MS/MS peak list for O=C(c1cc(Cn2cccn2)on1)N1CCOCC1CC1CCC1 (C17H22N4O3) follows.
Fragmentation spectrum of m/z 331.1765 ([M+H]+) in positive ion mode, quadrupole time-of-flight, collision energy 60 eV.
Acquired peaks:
strong (>30%): 79.055 81.046 91.054 95.086 121.053
medium (5-30%): 67.055 77.039 86.061 120.044 132.057 148.052 173.099
CCS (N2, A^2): 177.7
